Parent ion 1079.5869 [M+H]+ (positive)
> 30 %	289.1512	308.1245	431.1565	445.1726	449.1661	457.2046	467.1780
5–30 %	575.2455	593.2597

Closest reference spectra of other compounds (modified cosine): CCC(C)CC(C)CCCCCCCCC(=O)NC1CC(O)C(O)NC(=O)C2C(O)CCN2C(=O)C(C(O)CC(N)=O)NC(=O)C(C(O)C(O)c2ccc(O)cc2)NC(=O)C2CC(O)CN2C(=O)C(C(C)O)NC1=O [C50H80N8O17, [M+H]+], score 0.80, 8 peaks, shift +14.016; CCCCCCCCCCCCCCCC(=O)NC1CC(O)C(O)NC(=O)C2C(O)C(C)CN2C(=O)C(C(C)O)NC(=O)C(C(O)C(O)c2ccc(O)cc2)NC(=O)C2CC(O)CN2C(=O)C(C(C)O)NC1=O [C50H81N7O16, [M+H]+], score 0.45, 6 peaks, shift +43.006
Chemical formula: C51H82N8O17
What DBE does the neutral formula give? 15
Please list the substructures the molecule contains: amide, lactam, phenol, alcohol, benzene ring, pyrrolidine, long alkyl chain
Connectivity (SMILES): CCC(C)CC(C)CCCCCCCCC(=O)NC1CC(O)C(O)NC(=O)C2C(O)C(C)CN2C(=O)C(C(O)CC(N)=O)NC(=O)C(C(O)C(O)c2ccc(O)cc2)NC(=O)C2CC(O)CN2C(=O)C(C(C)O)NC1=O
Name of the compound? Pneumocandin A0
Which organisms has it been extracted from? Glarea lozoyensis
Instrument: Orbitrap ID-X
Collision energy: NCE 20
